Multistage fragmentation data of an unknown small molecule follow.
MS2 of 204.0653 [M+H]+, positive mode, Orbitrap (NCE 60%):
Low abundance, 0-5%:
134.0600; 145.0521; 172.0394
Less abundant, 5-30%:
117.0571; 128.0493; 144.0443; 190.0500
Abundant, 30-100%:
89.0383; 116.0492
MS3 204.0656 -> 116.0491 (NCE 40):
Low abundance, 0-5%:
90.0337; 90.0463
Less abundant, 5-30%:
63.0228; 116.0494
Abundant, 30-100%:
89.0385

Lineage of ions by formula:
C11H10NO3+ -(C3H4O3)-> C8H6N+
Composition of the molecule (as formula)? C11H9NO3
Annotated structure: COc1c(C(=O)O)cnc2ccccc12
